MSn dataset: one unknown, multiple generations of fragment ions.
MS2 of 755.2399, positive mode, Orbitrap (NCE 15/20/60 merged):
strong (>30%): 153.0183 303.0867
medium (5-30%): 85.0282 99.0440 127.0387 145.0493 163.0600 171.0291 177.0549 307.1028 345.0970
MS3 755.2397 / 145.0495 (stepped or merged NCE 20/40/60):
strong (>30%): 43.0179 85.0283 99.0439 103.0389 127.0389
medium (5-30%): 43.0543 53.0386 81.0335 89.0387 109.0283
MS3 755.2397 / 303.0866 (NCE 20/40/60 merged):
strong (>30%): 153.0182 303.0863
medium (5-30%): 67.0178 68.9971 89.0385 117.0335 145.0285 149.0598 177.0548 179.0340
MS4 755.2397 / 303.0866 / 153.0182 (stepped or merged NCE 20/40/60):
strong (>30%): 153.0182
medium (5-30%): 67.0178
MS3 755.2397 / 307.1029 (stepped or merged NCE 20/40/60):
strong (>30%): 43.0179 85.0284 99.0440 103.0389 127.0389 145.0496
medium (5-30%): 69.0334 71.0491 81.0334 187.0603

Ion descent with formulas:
C34H43O19+, minus C28H34O15 gives C6H9O4+
C34H43O19+, minus C18H28O13 gives C16H15O6+, minus C9H10O2 gives C7H5O4+
C34H43O19+, minus C22H24O10 gives C12H19O9+
{"adduct": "[M+H]+", "formula": "C34H42O19", "class": "Flavonoid glycosides", "smiles": "COc1cc(C2CC(=O)c3c(O)cc(OC4OC(COC(=O)CC(C)(O)CC(=O)O)C(O)C(O)C4OC4OC(C)C(O)C(O)C4O)cc3O2)ccc1O"}
